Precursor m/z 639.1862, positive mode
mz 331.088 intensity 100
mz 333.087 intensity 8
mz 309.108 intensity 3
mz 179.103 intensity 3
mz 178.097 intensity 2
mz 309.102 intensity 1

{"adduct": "[2M+Na]+", "neutral_mass": "308.0983", "formula": "C18H16N2OS", "precursor_ion": "C36H32N4NaO2S2+", "fragments": "331.088 C18H16N2NaOS+", "instrument": "Bruker timsTOF Pro 2", "collision_energy": "40 eV", "ccs": "286.9"}
